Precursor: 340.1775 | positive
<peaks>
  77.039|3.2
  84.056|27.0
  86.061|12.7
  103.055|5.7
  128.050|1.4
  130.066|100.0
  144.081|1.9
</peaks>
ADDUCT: [M+H]+
FORMULA: C18H21N5O2
FRAGMENTS: 130.066 C9H8N+, 86.061 C4H8NO+, 84.056 C3H6N3+
DIAGNOSTIC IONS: 77.039 = phenyl
GROUPS: amide; benzene ring; indole; morpholine
SMILES: Cn1ncnc1C1COCCN1C(=O)CCc1ccc2[nH]ccc2c1
NAME: 3-(1H-indol-5-yl)-1-[3-(1-methyl-1H-1,2,4-triazol-5-yl)morpholin-4-yl]propan-1-one
INSTRUMENT: Bruker timsTOF Pro 2
COLLISION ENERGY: 60 eV
CCS: 170.7
